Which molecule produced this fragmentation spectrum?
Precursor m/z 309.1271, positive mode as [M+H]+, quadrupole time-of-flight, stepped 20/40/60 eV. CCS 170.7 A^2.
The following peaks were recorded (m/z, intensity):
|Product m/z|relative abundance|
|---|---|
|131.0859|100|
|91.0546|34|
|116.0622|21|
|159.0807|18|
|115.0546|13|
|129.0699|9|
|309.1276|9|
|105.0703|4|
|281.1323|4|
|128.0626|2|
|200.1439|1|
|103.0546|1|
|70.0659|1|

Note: [M+H]+ assumed; M = 309.1271 - 1.0073 = 308.1198 Da.
Elemental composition C15H20N2O3S (+1.2 ppm, RDBE 7), picked from 43 formulas within 10 ppm.
Product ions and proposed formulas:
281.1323 C14H21N2O2S+, loss of carbon monoxide (CO)
159.0807 C11H11O+, loss of C4H10N2O2S
131.0859 C10H11+, loss of C5H10N2O3S
129.0699 C10H9+, loss of C5H12N2O3S
116.0622 C9H8+, loss of C6H13N2O3S
115.0546 C9H7+, loss of C6H14N2O3S
105.0703 C8H9+, loss of C7H12N2O3S
91.0546 C7H7+, loss of C8H14N2O3S
Likely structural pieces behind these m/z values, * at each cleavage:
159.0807 *C(=O)C1(c2cccc(C)c2)CC1
131.0859 *C1(c2cccc(C)c2)CC1
129.0699 *C1(c2cccc(C)c2)CC1
116.0622 *c1cccc(C2(*)CC2)c1
Conclusion: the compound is C1(S(N)(=O)=O)CCN(C(=O)C2(c3cccc(C)c3)CC2)C1, formula C15H20N2O3S.
